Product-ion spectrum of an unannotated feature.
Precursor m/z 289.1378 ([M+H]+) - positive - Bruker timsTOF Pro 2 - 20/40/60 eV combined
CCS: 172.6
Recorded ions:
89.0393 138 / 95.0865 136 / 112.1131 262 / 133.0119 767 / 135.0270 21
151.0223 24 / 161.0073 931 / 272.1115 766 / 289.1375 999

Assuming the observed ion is [M+H]+, M is 289.1378 - 1.0073 = 288.1305 Da.
29 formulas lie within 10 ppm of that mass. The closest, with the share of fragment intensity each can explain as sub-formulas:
C11H15F3N6 -1.8 ppm, 74%
C10H19F3N2O4 +2.9 ppm, 90%
C16H20N2OS +3.1 ppm, 100%
C9H17FN8S +8.4 ppm, 69%
C16H20N2OS explains the most fragment signal, so it is taken as the formula (+3.1 ppm, 8 rings plus double bonds).
Main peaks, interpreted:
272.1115 C16H18NOS+, loss of ammonia (H3N)
161.0073 C9H5OS+, loss of C7H16N2
133.0119 C8H5S+, loss of C8H16N2O
112.1131 C7H14N+, loss of C9H7NOS
95.0865 C7H11+, loss of C9H10N2OS
The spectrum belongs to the C16H20N2OS compound C(=O)(c1ccc2sccc2c1)N1CCCCC1C(C)N.
